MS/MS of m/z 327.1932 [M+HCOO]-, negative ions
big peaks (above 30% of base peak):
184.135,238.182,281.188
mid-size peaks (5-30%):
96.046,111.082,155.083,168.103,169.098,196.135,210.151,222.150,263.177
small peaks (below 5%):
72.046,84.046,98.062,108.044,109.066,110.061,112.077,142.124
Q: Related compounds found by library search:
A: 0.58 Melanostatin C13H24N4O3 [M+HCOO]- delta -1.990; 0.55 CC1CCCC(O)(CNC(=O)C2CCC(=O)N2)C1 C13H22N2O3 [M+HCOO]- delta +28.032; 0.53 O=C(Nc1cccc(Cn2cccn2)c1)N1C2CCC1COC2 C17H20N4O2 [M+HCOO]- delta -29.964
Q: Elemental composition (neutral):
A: C15H26N2O3
Q: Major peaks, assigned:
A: 281.188 C15H25N2O3-, 238.182 C14H24NO2-, 222.150 C13H20NO2-, 184.135 C10H18NO2-, 111.082 C7H11O-
Q: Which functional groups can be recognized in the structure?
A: amide; lactam; alcohol
Q: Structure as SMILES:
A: CC1(C)CCCC1(O)CNC(=O)CC1CCCC(=O)N1
Q: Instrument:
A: Bruker timsTOF Pro 2
Q: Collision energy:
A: 40 eV
Q: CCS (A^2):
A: 182.3
